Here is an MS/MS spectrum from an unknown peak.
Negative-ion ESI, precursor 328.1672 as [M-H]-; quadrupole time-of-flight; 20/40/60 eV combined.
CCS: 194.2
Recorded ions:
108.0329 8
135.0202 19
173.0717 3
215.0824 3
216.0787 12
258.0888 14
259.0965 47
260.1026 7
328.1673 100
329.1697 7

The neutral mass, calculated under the [M-H]- assumption, is 328.1672 + 1.0073 = 329.1745 Da.
10 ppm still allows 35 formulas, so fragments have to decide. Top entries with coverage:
C11H23N9OS -0.5 ppm, 88%
C12H29Cl2N5O -1.3 ppm, 86%
C18H23N3O3 +1.6 ppm, 94%
C13H24ClN7O +4.2 ppm, 92%
C14H19N9O +9.8 ppm, 94%
Fragment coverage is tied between C18H23N3O3 and C14H19N9O; the assignment is C18H23N3O3 (+1.6 ppm, RDBE 9).
Going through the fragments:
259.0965 C13H13N3O3-, loss of C5H9
258.0888 C13H12N3O3-, loss of C5H10
216.0787 C11H10N3O2-, loss of C7H12O
215.0824 C12H11N2O2-, loss of C6H11NO
173.0717 C10H9N2O-, loss of C8H13NO2
135.0202 C6H3N2O2-, loss of C12H19NO
108.0329 C5H4N2O-, loss of C13H18NO2
Assigned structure CC(=O)N1CC2CC2(C(=O)Nc2ccc(OC3CCCC3)nc2)C1; molecular formula C18H23N3O3.
